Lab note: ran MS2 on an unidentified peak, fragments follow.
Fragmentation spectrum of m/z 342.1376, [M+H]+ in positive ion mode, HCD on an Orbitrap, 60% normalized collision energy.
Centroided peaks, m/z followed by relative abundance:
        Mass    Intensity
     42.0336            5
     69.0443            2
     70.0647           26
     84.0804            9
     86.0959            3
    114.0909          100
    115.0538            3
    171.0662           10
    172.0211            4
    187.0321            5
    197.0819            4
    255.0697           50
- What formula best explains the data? C17H19N5OS
- Write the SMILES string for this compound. c1ccc(-c2cc(SCCN3CCOCC3)n3ncnc3n2)cc1
